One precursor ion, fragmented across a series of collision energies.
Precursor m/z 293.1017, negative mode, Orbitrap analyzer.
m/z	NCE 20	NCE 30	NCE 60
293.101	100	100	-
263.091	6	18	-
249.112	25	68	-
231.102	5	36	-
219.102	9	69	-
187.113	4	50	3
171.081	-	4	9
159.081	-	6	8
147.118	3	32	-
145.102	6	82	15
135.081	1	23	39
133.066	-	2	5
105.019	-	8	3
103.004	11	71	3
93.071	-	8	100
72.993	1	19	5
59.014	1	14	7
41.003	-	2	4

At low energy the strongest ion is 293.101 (C15H17O6-), but at high energy 93.071 (C7H9-) outgrows it.
Precursor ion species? [M-H]-. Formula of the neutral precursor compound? C15H18O6. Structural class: Prenol lipids / Terpene lactones. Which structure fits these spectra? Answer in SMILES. C1OC(=O)C(O)(CO)C23C=C(C)C(C)C2C=C(C(=O)O)C13. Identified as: Pentalenolactone O.
